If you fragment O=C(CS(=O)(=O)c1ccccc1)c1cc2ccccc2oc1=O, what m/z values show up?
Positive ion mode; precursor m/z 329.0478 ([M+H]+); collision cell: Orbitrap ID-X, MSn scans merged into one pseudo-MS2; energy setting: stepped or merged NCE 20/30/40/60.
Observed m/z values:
(187.0388, 100.0), (147.0439, 68.3), (115.0540, 57.9), (91.0541, 45.8), (103.0541, 25.1),
(131.0489, 20.0), (65.0385, 18.8), (95.0489, 17.5)
